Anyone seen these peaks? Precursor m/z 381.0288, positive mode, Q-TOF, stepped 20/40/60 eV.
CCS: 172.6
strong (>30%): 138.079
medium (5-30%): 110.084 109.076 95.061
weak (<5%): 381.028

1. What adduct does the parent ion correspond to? [M+H]+
2. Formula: C14H12ClF3N2O3S
3. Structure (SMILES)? Cc1ccn(C)c(=O)c1NS(=O)(=O)c1cc(C(F)(F)F)ccc1Cl
